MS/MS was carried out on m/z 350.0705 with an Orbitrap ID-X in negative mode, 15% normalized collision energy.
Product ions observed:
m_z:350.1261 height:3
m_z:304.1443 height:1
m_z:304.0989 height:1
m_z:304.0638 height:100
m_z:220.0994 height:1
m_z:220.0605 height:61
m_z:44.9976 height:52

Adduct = [M+HCOO]-
Formula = C15H15NO4S
Rdbe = 9
